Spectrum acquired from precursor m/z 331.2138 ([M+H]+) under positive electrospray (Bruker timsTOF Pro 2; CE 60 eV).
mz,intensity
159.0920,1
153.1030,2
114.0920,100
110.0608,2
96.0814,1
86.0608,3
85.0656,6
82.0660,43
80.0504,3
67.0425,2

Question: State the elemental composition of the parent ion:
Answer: C18H27N4O2+
Question: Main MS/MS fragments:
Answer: 114.0920 C6H12NO+, 85.0656 C5H9O+, 82.0660 C5H8N+
Question: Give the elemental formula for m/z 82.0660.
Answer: C5H8N+
Question: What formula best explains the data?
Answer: C18H26N4O2
Question: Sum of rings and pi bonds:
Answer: 8
Question: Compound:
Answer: 2-(methoxymethyl)-N-methyl-1-[2-(1-methyl-1H-1,3-benzodiazol-2-yl)ethyl]pyrrolidine-2-carboxamide
Question: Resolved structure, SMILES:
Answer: CNC(=O)C1(COC)CCCN1CCc1nc2ccccc2n1C
